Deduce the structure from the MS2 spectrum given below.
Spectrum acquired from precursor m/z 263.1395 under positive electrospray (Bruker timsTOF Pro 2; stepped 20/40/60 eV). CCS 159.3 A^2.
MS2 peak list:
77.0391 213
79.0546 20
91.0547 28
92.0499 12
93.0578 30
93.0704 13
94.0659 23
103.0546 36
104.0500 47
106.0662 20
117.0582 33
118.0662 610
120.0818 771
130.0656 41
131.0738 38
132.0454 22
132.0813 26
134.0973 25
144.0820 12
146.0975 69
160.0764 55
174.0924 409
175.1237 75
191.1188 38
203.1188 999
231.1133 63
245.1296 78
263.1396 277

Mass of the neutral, [M+H]+ basis: 263.1395 - 1.0073 = 262.1322 Da
Formula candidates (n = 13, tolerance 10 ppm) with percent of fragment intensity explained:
C14H18N2O3 +1.8 ppm, 100%
C8H19N6O2P +5.8 ppm, 81%
C12H15FN6 -7.6 ppm, 84%
C7H15FN8O2 +7.7 ppm, 99%
best_formula=C14H18N2O3 ppm_error=+1.8 rdbe=7
Fragment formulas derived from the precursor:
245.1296 C14H17N2O2+, loss of water (H2O)
203.1188 C12H15N2O+, loss of C2H4O2
175.1237 C11H15N2+, loss of C3H4O3
174.0924 C11H12NO+, loss of C3H7NO2
120.0818 C8H10N+, loss of C6H9NO3
118.0662 C8H8N+, loss of C6H11NO3
77.0391 C6H5+, loss of C8H14N2O3; phenyl
Putative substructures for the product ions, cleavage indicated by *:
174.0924 *C1CC(C)N(c2ccccc2)C1=O
120.0818 *C(C)N(*)c1ccccc1
118.0662 *C(C)N(*)c1ccccc1
77.0391 *c1ccccc1
We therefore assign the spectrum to COCC(=O)NC1CC(C)N(c2ccccc2)C1=O, a compound of formula C14H18N2O3.
Closely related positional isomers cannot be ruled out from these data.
